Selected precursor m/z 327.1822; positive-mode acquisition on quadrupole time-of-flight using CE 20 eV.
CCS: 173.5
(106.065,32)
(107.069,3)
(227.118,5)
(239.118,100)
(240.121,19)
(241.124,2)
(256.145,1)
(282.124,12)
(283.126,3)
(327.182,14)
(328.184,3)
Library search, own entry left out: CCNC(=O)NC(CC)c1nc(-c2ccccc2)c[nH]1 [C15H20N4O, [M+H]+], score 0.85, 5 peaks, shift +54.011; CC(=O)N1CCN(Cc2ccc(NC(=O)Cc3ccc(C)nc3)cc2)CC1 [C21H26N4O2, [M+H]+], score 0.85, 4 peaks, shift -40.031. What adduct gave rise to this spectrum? [M+H]+. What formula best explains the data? C18H22N4O2. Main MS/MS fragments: 282.124 C16H16N3O2+; 239.118 C15H15N2O+; 106.065 C7H8N+. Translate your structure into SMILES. CCNC(=O)NCc1ccc(NC(=O)CCc2cccnc2)cc1. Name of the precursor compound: N-(4-{[(ethylcarbamoyl)amino]methyl}phenyl)-3-(pyridin-3-yl)propanamide.
